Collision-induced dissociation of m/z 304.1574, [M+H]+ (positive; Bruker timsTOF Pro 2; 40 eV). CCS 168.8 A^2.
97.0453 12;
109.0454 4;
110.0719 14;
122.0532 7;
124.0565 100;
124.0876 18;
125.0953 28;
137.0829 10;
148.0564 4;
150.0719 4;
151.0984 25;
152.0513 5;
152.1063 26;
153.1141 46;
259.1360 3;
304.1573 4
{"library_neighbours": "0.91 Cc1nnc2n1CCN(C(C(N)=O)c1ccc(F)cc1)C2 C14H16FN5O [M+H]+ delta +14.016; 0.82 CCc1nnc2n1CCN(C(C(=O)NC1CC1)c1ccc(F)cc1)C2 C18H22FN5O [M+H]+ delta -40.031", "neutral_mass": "303.1495", "formula": "C15H18FN5O", "diagnostic_ions": "109.0454 = fluorobenzyl", "smiles": "CCc1nnc2n1CCN(C(C(N)=O)c1ccc(F)cc1)C2"}
